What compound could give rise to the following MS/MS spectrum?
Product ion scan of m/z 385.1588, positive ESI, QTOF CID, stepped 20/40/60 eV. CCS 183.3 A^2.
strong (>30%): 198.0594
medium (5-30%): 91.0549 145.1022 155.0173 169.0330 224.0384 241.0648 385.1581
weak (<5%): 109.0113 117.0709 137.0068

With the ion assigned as [M+H]+, the free molecule has mass 385.1588 - 1.0073 = 384.1515.
Entry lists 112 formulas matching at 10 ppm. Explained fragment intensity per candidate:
C18H25FN2O4S -1.0 ppm, 100%
C19H18F2N6O +1.3 ppm, 96%
C21H24N2O3S +2.0 ppm, 100%
Equal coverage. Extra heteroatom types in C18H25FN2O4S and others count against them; C21H24N2O3S stands (+2.0 ppm, RDBE 11).
Main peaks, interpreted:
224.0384 C10H10NO3S+, loss of C11H15N
198.0594 C9H12NO2S+, loss of C12H13NO
169.0330 C8H9O2S+, loss of C13H16N2O
155.0173 C7H7O2S+, loss of C14H18N2O
145.1022 C11H13+, loss of C10H12N2O3S
137.0068 C7H5OS+, loss of C14H20N2O2
117.0709 C9H9+, loss of C12H16N2O3S
109.0113 C6H5S+, loss of C15H20N2O3
91.0549 C7H7+, loss of C14H18N2O3S; benzyl/tropylium
Suggested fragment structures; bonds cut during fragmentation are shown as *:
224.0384 *C(=O)N1CCS(=O)(=O)c2ccccc2C1
198.0594 *N1CCS(=O)(=O)c2ccccc2C1
145.1022 *C(Cc1ccccc1)C1CC1
91.0549 *Cc1ccccc1
The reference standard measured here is N-(1-cyclopropyl-2-phenylethyl)-1,1-dioxo-2,3,4,5-tetrahydro-1lambda6,4-benzothiazepine-4-carboxamide, C21H24N2O3S, O=C(NC(Cc1ccccc1)C1CC1)N1CCS(=O)(=O)c2ccccc2C1.
Some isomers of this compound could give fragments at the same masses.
